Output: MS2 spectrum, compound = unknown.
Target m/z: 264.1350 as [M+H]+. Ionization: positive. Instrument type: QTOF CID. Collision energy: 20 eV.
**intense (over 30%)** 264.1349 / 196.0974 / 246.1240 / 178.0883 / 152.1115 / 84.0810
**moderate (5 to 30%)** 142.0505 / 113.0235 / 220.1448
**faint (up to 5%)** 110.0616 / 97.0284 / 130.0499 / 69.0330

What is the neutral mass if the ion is [M+H]+? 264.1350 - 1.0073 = 263.1277 Da.
Formula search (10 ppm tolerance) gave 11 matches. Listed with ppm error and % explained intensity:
C13H17N3O3 +2.8 ppm, 74%
C11H19F2N3S +3.6 ppm, 63%
C8H18ClN7O +6.0 ppm, 56%
A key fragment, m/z 246.1240, matches C13H16N3O2+ derived from C13H17N3O3 and has no counterpart in C11H19F2N3S.
We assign C13H17N3O3, which fits the MS/MS peaks best (+2.8 ppm; RDBE = 7).
Fragment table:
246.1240 C13H16N3O2+, loss of water (H2O)
220.1448 C12H18N3O+, loss of carbon dioxide (CO2)
196.0974 C10H14NO3+, loss of C3H4N2
178.0883 C10H12NO2+, loss of C3H6N2O
142.0505 C6H8NO3+, loss of C7H10N2
113.0235 C5H5O3+, loss of C8H13N3
84.0810 C5H10N+, loss of C8H8N2O3; tetrahydropyridinium (piperidine type)
Fragments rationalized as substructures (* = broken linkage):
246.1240 *C(=O)C1(C(=O)N2CCCC(n3cccn3)C2)CC1
220.1448 *C1(C(=O)N2CCCC(n3cccn3)C2)CC1
196.0974 *C1CCCN(C(=O)C2(C(=O)O)CC2)C1
178.0883 *C(=O)C1(C(=O)N2CCCC(*)C2)CC1
The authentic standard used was 1-[3-(1H-pyrazol-1-yl)piperidine-1-carbonyl]cyclopropane-1-carboxylic acid, C13H17N3O3, SMILES O=C(O)C1(C(=O)N2CCCC(n3cccn3)C2)CC1.
